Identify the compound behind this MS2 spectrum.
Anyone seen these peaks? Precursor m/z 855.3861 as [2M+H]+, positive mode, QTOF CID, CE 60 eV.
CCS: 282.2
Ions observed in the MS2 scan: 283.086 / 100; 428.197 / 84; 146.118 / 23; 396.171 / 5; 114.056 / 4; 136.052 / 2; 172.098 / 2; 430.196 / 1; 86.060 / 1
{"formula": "C18H29N5O5S", "smiles": "n1cc(NC(=O)N2CCOCC2CCOC)ccc1N1CCN(S(C)(=O)=O)CC1", "name": "N-[6-(4-methanesulfonylpiperazin-1-yl)pyridin-3-yl]-3-(2-methoxyethyl)morpholine-4-carboxamide"}
